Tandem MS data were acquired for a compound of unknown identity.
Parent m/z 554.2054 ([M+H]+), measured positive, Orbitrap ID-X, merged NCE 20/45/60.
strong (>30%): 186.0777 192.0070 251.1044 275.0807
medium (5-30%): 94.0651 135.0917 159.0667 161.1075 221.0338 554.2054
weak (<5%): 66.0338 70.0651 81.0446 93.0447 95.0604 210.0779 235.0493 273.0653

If [M+H]+ is correct, the neutral compound is 554.2054 - 1.0073 = 553.1981 Da.
Of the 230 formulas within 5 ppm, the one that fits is C26H23F4N9O (+3.5 ppm, RDBE 18).
Proposed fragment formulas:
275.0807 C12H11F4N2O+, loss of C14H13N7
221.0338 C8H5F4N2O+, loss of C18H19N7
192.0070 C7H2F4NO+, loss of C19H22N8
186.0777 C9H8N5+, loss of C17H16F4N4O
161.1075 C10H13N2+, loss of C16H11F4N7O
159.0667 C8H7N4+, loss of C18H17F4N5O
135.0917 C8H11N2+, loss of C18H13F4N7O
Everything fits Itacitinib, C26H23F4N9O, SMILES N#CCC1(n2cc(-c3ncnc4[nH]ccc34)cn2)CN(C2CCN(C(=O)c3ccnc(C(F)(F)F)c3F)CC2)C1.
Likely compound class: Pyridines and derivatives / Pyridinecarboxylic acids and derivatives
